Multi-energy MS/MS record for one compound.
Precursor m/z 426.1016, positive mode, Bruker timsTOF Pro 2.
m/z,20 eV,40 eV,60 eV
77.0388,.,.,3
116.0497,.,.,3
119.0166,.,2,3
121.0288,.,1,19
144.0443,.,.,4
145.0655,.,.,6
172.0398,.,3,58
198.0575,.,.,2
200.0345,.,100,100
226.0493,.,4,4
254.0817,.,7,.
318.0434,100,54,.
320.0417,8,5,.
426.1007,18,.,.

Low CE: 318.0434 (C15H12NO5S+) most intense. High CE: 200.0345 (C11H6NO3+) most intense.
{"adduct": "[M+H]+", "fragments": "318.0434 C15H12NO5S+; 200.0345 C11H6NO3+; 172.0398 C10H6NO2+", "formula": "C22H19NO6S", "smiles": "COc1ccc(C2c3c(oc4ccccc4c3=O)C(=O)N2C2CCS(=O)(=O)C2)cc1"}
